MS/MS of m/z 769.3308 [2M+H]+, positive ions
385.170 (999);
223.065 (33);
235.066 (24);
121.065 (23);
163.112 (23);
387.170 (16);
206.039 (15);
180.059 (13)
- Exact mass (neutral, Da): 384.1620
- Proposed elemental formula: C20H24N4O2S
- Proposed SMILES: CCCOc1ccc(CNC(=O)c2sc(-c3cnn(C)c3)nc2C)c(C)c1
- Which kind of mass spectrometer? Bruker timsTOF Pro 2
- Energy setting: stepped 20/40/60 eV
- Collision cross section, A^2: 286.3
